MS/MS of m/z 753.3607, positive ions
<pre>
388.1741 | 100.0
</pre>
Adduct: [2M+Na]+
Formula: C20H23N5O2
Fragments: 388.1741 C20H23N5NaO2+
Instrument: Bruker timsTOF Pro 2
Collision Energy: stepped 20/40/60 eV
Ccs: 275.2
